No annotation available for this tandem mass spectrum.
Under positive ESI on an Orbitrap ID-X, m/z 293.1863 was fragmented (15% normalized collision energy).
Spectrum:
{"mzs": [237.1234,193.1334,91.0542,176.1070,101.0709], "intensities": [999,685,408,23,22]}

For [M+H]+ the neutral molecule weighs 293.1863 - 1.0073 = 292.1790.
With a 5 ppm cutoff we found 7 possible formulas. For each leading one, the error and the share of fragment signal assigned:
C16H24N2O3 +1.1 ppm, 100%
C9H24N8OS -1.2 ppm, 1%
C14H26F2N2S +1.9 ppm, 47%
C13H25FN2O4 -2.8 ppm, 1%
C10H25N6O2P +4.7 ppm, 34%
Fragment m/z 193.1334 (C11H17N2O+) is derivable from C16H24N2O3 only; C14H26F2N2S lacks the atoms for it.
Given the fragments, C16H24N2O3 is the most plausible formula (+1.1 ppm; RDBE 6).
Identify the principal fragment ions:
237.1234 C12H17N2O3+, loss of butene (C4H8)
193.1334 C11H17N2O+, loss of a Boc group, as isobutene + CO2 (C5H8O2)
91.0542 C7H7+, loss of C9H18N2O3; benzyl/tropylium
Q: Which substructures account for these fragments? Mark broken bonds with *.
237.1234 *OC(=O)N1CC(O)C(NCc2ccccc2)C1
193.1334 *N1CC(O)C(NCc2ccccc2)C1
91.0542 *Cc1ccccc1
Structure: CC(C)(C)OC(=O)N1CC(O)C(NCc2ccccc2)C1 (C16H24N2O3).
